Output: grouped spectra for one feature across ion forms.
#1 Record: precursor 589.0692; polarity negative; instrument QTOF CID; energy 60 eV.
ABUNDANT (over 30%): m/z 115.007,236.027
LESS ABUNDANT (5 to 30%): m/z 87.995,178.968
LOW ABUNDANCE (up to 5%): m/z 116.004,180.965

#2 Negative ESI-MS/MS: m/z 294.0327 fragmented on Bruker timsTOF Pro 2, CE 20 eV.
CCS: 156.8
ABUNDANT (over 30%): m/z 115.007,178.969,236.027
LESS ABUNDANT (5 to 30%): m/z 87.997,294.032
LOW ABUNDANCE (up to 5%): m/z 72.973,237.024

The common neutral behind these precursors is 295.0382 from 589.0692 as [2M-H]-; 295.0400 from 294.0327 as [M-H]-.
Molecular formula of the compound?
C9H14ClN3O4S
Assign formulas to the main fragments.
from the [M-H]- precursor, 236.027 C7H11ClN3O2S-; 178.969 C4H4ClN2O2S-
Give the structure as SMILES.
CC(C)N(CC(=O)O)S(=O)(=O)c1c(Cl)cnn1C
Which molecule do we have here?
2-[N-(propan-2-yl)-4-chloro-1-methyl-1H-pyrazole-5-sulfonamido]acetic acid
